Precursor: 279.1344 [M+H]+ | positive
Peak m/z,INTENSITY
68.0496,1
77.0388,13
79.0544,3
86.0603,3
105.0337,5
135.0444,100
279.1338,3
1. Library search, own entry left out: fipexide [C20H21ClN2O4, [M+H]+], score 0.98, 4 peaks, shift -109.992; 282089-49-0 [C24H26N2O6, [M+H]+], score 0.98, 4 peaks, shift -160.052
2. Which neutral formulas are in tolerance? C14H18N2O4 (+1.7 ppm), C13H23ClO4 (-4.9 ppm), C12H23FN2S2 (-5.6 ppm); 19 CHNOPSFCl formulas within 10 ppm
3. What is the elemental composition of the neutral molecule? C14H18N2O4
4. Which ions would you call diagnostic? 135.0444 = methylenedioxybenzyl or methoxybenzoyl, 77.0388 = phenyl
5. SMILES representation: CN(Cc1ccc2c(c1)OCO2)C(=O)C1CC(O)CN1
6. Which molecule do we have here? N-[(1,3-dioxaindan-5-yl)methyl]-4-hydroxy-N-methylpyrrolidine-2-carboxamide
7. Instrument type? Bruker timsTOF Pro 2
8. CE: 20/40/60 eV combined
9. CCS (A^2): 166.8
